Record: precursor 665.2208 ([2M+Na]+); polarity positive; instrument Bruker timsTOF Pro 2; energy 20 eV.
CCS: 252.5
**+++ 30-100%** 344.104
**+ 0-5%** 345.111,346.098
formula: C15H19N3O3S
